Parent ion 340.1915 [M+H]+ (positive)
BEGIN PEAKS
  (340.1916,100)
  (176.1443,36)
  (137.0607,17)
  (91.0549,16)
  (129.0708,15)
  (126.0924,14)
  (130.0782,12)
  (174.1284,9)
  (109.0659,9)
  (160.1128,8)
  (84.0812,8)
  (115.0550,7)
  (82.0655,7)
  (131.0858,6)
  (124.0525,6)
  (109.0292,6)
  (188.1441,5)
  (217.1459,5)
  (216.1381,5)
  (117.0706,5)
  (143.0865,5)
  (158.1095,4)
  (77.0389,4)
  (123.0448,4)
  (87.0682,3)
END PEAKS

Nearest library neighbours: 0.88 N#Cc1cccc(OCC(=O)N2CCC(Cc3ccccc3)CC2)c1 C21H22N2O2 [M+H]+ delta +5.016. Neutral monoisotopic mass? 339.1834. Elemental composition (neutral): C21H25NO3. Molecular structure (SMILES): N1(C(=O)COc2ccc(OC)cc2)CCC(Cc2ccccc2)CC1. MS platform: Bruker timsTOF Pro 2. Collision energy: stepped 20/40/60 eV. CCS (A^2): 192.2.
